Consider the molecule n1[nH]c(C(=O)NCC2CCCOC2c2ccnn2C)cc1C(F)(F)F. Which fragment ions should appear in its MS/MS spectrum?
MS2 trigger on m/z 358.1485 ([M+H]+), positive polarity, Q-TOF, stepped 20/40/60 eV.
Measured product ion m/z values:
m/e = 167.1187, 163.0121, 179.1186, 358.1490, 95.0605, 135.0922, 97.0659, 143.0058, 121.0764, 192.0387, 133.0771, 122.0836
Relative = 100, 55, 53, 43, 15, 7, 7, 7, 7, 6, 6, 4
CCS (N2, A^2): 180.8
